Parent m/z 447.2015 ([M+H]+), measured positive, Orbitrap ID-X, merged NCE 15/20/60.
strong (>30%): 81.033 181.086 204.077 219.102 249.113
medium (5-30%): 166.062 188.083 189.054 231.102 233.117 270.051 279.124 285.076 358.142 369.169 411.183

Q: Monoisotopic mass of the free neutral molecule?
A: 446.1941
Q: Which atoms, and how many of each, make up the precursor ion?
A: C24H31O8+
Q: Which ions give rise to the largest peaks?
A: 249.113 C14H17O4+; 219.102 C13H15O3+; 204.077 C12H12O3+; 181.086 C10H13O3+; 81.033 C5H5O+
Q: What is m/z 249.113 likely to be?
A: C14H17O4+
Q: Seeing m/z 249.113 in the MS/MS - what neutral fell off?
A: C10H14O4
Q: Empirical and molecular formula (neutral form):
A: C24H30O8
Q: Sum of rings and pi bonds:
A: 10
Q: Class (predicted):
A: Lignans, neolignans and related compounds / Furanoid lignans
Q: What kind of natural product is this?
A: Shikimates and Phenylpropanoids / Lignans / Furofuranoid lignans
Q: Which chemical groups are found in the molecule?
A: methoxy; benzene ring
Q: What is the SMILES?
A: COc1cc(C2OCC3C(c4cc(OC)c(OC)c(OC)c4)OCC23)cc(OC)c1OC
Q: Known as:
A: Yangambin
Q: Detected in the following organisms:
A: Magnolia biondii, Artemisia arborescens, Virola elongata and others
